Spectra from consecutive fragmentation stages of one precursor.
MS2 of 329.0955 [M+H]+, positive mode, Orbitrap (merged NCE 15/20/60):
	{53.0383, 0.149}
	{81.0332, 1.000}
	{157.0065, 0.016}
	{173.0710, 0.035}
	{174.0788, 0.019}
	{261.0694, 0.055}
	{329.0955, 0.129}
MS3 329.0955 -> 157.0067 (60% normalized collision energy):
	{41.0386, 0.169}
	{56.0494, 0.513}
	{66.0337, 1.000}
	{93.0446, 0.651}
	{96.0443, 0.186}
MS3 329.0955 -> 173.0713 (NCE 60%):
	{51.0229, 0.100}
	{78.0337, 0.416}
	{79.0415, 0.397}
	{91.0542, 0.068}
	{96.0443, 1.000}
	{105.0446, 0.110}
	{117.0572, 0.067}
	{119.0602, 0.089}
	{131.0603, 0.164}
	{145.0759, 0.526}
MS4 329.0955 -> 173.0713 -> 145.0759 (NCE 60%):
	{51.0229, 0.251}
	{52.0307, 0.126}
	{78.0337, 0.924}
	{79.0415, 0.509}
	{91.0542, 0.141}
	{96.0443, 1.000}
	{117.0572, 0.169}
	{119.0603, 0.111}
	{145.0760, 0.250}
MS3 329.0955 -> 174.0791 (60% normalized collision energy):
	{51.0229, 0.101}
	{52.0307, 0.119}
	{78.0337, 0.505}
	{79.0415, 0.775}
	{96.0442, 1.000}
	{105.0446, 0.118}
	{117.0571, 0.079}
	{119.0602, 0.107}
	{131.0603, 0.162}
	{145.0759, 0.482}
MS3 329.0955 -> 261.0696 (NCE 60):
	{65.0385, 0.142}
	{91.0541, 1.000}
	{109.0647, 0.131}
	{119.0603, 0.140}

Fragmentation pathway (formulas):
C17H17N2O3S+ -(C12H12O)-> C5H5N2O2S+
C17H17N2O3S+ -(C7H8O2S)-> C10H9N2O+ -(CO)-> C9H9N2+
C17H17N2O3S+ -(C7H7O2S)-> C10H10N2O+
C17H17N2O3S+ -(C4H4O)-> C13H13N2O2S+
{"formula": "C17H16N2O3S", "name": "N-(2-furylmethyl)-4-methyl-N-(2-pyridinyl)benzenesulfonamide", "smiles": "c1cccnc1N(Cc1ccco1)S(=O)(=O)c1ccc(C)cc1"}
